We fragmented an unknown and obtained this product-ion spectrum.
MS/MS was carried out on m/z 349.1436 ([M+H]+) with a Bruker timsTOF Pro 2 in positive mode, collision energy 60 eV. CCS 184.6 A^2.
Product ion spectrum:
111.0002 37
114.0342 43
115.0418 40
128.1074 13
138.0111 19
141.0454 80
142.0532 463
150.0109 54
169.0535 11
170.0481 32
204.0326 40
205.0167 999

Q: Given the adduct [M+H]+, what is the neutral mass? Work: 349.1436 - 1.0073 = 348.1363 Da.
Candidate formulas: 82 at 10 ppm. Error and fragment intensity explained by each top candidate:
C15H20N6O2S -1.5 ppm, 98%
C17H21ClN4O2 +2.9 ppm, 100%
C16H21N4O3P +3.4 ppm, 100%
No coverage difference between C17H21ClN4O2 and C16H21N4O3P was observed; formula = C17H21ClN4O2 (+2.9 ppm, RDBE 9).
Formulas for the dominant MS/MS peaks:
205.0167 C10H6ClN2O+, loss of C7H16N2O
204.0326 C10H7ClN3+, loss of C7H15NO2
142.0532 C9H6N2+, loss of C8H16ClN2O2
141.0454 C9H5N2+, loss of C8H17ClN2O2
111.0002 C6H4Cl+, loss of C11H18N4O2
The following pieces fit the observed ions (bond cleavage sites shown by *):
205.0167 *C(=O)c1ccn(-c2ccccc2Cl)n1
142.0532 *c1ccn(-c2ccccc2*)n1
141.0454 *c1ccn(-c2ccccc2*)n1
111.0002 *c1ccccc1Cl
Annotation: CC(CNC(=O)c1ccn(-c2ccccc2Cl)n1)N1CCOCC1, C17H21ClN4O2
